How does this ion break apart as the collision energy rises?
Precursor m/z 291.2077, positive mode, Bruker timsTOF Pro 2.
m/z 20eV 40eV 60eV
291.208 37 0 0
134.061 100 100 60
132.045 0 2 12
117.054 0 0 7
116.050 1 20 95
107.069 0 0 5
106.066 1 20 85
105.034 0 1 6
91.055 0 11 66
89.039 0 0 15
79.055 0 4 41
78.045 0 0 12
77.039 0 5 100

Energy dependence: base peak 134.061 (C8H8NO+) at low CE -> 77.039 (C6H5+) at high CE.
Ion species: [M+H]+. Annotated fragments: 134.061 C8H8NO+; 132.045 C8H6NO+; 116.050 C8H6N+; 106.066 C7H8N+; 91.055 C7H7+; 89.039 C7H5+; 79.055 C6H7+; 77.039 C6H5+. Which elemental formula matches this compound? C17H26N2O2. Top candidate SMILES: CNc1ccccc1C(=O)NCC1CCCOC1C(C)C.
